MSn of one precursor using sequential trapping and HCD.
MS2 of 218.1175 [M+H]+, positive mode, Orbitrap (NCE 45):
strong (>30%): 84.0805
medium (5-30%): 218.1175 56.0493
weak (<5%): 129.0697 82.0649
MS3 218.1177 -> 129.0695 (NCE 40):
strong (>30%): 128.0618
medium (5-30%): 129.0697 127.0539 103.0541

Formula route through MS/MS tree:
C13H16NO2+ -(C3H7NO2)-> C10H9+
FORMULA	C13H15NO2
SMILES	O=C1C=C2C=CC3CC2(O1)C1CCCCN31
NAME	Securinine
